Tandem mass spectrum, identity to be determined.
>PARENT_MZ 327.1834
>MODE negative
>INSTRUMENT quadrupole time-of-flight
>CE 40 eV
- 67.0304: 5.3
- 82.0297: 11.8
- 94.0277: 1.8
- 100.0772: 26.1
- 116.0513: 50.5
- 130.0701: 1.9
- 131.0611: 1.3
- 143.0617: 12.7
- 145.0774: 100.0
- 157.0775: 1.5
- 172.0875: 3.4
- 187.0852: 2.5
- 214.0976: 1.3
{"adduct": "[M-H]-", "formula": "C18H24N4O2", "smiles": "CC(C)(C)C(=O)NCCC(=O)NCc1ccccc1-n1cccn1", "name": "2,2-dimethyl-N-[2-({[2-(1H-pyrazol-1-yl)phenyl]methyl}carbamoyl)ethyl]propanamide"}
